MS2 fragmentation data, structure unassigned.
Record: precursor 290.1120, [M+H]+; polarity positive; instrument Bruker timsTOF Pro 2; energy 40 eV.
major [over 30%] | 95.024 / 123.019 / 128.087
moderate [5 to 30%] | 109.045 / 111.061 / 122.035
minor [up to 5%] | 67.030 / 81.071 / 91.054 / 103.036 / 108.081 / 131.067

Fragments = 131.067 C7H9F2+; 128.087 C7H11FN+; 123.019 C5H3N2O2+; 122.035 C5H4N3O+; 108.081 C7H10N+; 95.024 C4H3N2O+
Formula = C12H14F3N3O2
Rdbe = 6
Smiles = CC1(C)C(C(F)(F)F)CCN1C(=O)c1ccc(=O)[nH]n1
Name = 6-[2,2-dimethyl-3-(trifluoromethyl)pyrrolidine-1-carbonyl]-2,3-dihydropyridazin-3-one
